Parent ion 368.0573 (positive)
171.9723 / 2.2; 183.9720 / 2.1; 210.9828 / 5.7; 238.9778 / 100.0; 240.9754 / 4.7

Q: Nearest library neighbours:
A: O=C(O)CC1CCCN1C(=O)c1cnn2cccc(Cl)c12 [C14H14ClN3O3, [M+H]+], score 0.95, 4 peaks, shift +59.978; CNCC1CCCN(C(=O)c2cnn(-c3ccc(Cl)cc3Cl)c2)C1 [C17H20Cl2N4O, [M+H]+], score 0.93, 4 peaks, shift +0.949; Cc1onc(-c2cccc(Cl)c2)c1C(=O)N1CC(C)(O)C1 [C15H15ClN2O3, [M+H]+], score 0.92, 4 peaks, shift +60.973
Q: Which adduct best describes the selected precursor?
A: [M+H]+
Q: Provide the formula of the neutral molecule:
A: C16H15Cl2N3O3
Q: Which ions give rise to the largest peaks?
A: 238.9778 C10H5Cl2N2O+; 210.9828 C9H5Cl2N2+
Q: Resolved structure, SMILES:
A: O=C(O)C1CCCN(C(=O)c2cnn(-c3ccc(Cl)cc3Cl)c2)C1
Q: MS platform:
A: Bruker timsTOF Pro 2
Q: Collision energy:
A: 40 eV
Q: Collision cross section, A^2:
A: 184.9
